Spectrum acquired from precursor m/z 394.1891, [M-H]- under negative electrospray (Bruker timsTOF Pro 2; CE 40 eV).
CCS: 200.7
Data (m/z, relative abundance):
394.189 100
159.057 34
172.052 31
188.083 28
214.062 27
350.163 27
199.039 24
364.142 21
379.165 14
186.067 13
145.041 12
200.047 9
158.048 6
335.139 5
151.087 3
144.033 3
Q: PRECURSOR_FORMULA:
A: C21H24N5O3-
Q: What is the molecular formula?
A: C21H25N5O3
Q: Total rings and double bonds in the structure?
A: 12
Q: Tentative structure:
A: CCn1nc2c(c1C(=O)N(C)Cc1nc3ccccc3c(=O)[nH]1)CC(C)OC2C
